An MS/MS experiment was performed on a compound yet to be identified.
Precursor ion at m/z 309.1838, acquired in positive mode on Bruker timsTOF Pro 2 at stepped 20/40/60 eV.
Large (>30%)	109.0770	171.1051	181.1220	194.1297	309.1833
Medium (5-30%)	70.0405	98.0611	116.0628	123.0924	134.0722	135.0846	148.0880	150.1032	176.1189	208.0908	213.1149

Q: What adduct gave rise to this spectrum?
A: [M+H]+
Q: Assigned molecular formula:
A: C14H21FN6O
Q: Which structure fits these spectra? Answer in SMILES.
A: Cc1n[nH]c(C)c1C1COCCN1Cc1ncnn1CCF
Q: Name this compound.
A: 3-(3,5-dimethyl-1H-pyrazol-4-yl)-4-{[1-(2-fluoroethyl)-1H-1,2,4-triazol-5-yl]methyl}morpholine
